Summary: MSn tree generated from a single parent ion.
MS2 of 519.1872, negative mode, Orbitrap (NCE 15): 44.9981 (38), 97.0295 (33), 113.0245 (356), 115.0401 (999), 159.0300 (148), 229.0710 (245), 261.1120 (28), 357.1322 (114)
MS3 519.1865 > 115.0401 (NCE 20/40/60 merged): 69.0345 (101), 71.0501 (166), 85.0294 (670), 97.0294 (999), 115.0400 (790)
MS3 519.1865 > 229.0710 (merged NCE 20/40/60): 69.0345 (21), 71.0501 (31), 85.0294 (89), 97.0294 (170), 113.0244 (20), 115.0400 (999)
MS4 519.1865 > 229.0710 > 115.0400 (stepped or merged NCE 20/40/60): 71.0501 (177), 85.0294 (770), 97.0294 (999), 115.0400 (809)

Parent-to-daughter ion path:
C26H31O11- -(C21H24O8)-> C5H7O3-
C26H31O11- -(C16H18O5)-> C10H13O6- -(C5H6O3)-> C5H7O3-
- Which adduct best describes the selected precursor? [M+HCOO]-
- Empirical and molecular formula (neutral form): C25H30O9
- Which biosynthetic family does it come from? Terpenoids; Sesquiterpenoids
- Compound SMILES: C=C1CC(OC(=O)C(=CCO)COC(=O)C(C)=CCO)C2C(=C)C(=O)OC2C2C(C)C(=O)CC12
- Which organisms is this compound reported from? Perityle vaseyi, Perityle emoryi
